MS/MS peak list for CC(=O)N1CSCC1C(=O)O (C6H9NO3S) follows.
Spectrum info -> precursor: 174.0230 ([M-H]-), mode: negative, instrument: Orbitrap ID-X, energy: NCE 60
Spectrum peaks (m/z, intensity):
40.0189=8
41.0029=33
41.9981=5
42.0345=4
57.0341=90
68.0138=2
84.0450=100
